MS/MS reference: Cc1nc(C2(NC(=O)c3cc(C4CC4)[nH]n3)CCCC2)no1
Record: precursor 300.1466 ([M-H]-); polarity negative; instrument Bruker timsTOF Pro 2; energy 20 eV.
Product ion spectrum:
over 30%	83.0260 240.1259
5 to 30%	300.1466 148.0879 258.1356 165.0780
up to 5%	150.0657 230.1280
CCS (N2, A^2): 175.9
